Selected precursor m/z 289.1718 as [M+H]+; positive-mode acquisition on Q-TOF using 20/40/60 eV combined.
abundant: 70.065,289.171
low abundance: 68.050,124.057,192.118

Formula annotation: C17H21FN2O. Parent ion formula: C17H22FN2O+. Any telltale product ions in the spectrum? 70.065 = pyrrolinium (proline/pyrrolidine immonium). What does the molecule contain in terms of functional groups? amide; secondary amine; benzene ring; pyrrolidine; aryl fluoride. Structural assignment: O=C(C1CCCN1)N1CC2(CCCC2)c2c(F)cccc21. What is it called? 4'-fluoro-1'-(pyrrolidine-2-carbonyl)-1',2'-dihydrospiro[cyclopentane-1,3'-indole].
